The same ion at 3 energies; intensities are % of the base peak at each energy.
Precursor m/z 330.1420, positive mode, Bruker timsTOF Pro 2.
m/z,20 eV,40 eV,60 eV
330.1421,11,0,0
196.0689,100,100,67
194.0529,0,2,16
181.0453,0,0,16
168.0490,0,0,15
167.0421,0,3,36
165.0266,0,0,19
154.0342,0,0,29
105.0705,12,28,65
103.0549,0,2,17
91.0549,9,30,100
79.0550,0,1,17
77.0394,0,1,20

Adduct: [M+H]+
Fragments: 196.0689 C9H8F2N3+; 194.0529 C9H6F2N3+; 167.0421 C8H5F2N2+; 165.0266 C8H3F2N2+
Formula: C18H17F2N3O
Smiles: CN(c1ncnc2cc(F)c(F)cc12)C(CCO)c1ccccc1
